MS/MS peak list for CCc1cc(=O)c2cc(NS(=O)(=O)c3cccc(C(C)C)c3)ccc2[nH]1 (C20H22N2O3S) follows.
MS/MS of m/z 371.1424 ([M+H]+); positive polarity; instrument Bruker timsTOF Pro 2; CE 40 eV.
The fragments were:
<peaks>
[161.0843, 32.9]
[187.0876, 5.1]
[188.0952, 100.0]
[371.1445, 4.9]
</peaks>
Ion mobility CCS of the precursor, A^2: 196.3
